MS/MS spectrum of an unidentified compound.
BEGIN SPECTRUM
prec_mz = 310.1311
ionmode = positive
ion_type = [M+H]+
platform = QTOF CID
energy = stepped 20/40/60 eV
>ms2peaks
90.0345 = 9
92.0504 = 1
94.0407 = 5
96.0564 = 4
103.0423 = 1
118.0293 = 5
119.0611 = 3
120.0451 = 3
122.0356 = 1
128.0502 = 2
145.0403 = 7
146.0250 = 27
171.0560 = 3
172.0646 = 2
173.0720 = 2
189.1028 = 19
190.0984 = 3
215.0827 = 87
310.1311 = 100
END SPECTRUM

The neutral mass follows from [M+H]+ as 310.1311 - 1.0073 = 309.1238 Da.
The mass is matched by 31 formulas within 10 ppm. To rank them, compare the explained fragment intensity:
C13H16FN5O3 +0.3 ppm, 100%
C14H20N3O3P -1.3 ppm, 100%
C16H15N5O2 +4.0 ppm, 100%
Rather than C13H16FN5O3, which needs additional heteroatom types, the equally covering C16H15N5O2 is selected (+4.0 ppm, RDBE 12).
Which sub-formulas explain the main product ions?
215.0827 C12H11N2O2+, loss of C4H5N3
189.1028 C11H13N2O+, loss of C5H3N3O
120.0451 C7H6NO+, loss of C9H10N4O
118.0293 C7H4NO+, loss of C9H12N4O
96.0564 C4H6N3+, loss of C12H10N2O2
94.0407 C4H4N3+, loss of C12H12N2O2
90.0345 C6H4N+, loss of C10H12N4O2
Interpreted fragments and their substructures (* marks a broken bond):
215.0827 *C(=O)Nc1ccc(-c2nc(C)c(C)o2)cc1
189.1028 *Nc1ccc(-c2nc(C)c(C)o2)cc1
120.0451 *C(=O)Nc1ccc(*)cc1
118.0293 *C(=O)Nc1ccc(*)cc1
Record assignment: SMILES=Cc1nc(-c2ccc(NC(=O)c3nccnc3N)cc2)oc1C; formula=C16H15N5O2
